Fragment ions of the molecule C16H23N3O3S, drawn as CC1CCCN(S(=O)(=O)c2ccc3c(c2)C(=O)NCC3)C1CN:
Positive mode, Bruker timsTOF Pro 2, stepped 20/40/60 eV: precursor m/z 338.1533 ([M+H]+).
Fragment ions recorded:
#1 321.127:100 (C16H21N2O3S+)
#2 338.154:77 (C16H24N3O3S+)
#3 146.061:75 (C9H8NO+)
#4 118.066:31 (C8H8N+)
#5 210.022:18 (C9H8NO3S+)
#6 253.065:16 (C11H13N2O3S+)
#7 91.055:9 (C7H7+)
#8 239.050:8 (C10H11N2O3S+)
Ion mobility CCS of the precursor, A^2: 178.4
